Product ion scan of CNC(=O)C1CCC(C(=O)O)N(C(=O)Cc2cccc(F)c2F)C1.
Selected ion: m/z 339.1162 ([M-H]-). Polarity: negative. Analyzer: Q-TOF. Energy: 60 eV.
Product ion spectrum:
(72.0446, 51) (82.0650, 62) (83.0494, 9) (105.0139, 6) (110.0604, 85) (112.0766, 4) (113.0211, 9) (127.0354, 10) (133.0096, 4) (139.0877, 38) (141.1029, 35) (153.0153, 50) (167.0828, 6) (185.0931, 100) (202.0320, 7) (208.0227, 6)
Ion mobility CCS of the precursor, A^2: 174.9
